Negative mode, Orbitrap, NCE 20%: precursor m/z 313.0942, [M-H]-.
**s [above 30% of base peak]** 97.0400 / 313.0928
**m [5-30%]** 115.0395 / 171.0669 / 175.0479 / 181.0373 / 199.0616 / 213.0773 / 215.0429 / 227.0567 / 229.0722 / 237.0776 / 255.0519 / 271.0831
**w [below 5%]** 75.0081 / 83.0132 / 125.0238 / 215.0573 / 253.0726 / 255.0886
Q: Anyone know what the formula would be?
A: C15H14N4O4
Q: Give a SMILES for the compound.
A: Cc1cc(=O)c(OCC(=O)NCc2nnc3ccccn23)co1
Q: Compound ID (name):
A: 2-[(6-methyl-4-oxo-4H-pyran-3-yl)oxy]-N-([1,2,4]triazolo[4,3-a]pyridin-3-ylmethyl)acetamide
